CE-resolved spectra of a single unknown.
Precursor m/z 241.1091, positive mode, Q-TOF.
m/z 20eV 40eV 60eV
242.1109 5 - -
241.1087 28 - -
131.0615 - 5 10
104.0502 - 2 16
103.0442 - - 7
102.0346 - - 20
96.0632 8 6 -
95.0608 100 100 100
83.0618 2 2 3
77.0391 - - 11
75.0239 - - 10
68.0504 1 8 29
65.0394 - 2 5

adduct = [M+H]+
formula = C13H12N4O
smiles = Cc1cnn(CC(=O)Nc2ccc(C#N)cc2)c1
